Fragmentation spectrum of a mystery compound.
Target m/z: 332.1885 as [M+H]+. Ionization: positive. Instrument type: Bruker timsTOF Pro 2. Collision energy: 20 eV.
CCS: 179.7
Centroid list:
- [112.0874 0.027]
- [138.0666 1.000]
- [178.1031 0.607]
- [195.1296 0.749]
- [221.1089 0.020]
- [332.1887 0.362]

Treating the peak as [M+H]+ leaves a neutral of 332.1885 - 1.0073 = 331.1812 Da.
Mass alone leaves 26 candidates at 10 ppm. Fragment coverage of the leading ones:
C9H24ClF2N9 +0.3 ppm, 99%
C17H22FN5O +1.2 ppm, 100%
C14H23F2N5O2 -2.3 ppm, 99%
Same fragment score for C17H22FN5O and C9H24ClF2N9; reported formula C17H22FN5O (error +1.2 ppm, RDBE 9).
Interpretation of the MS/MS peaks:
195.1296 C11H16FN2+, loss of C6H7N3O
178.1031 C11H13FN+, loss of C6H10N4O
138.0666 C6H8N3O+, loss of C11H15FN2
Substructures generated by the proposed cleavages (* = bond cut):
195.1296 *NC1CCCN(c2ccccc2F)C1
178.1031 *C1CCCN(c2ccccc2F)C1
138.0666 *C(=O)Nc1cc(C)n(C)n1
Compound: 3-(1,5-dimethyl-1H-pyrazol-3-yl)-1-[1-(2-fluorophenyl)piperidin-3-yl]urea. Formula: C17H22FN5O. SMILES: Cc1cc(NC(=O)NC2CCCN(c3ccccc3F)C2)nn1C.
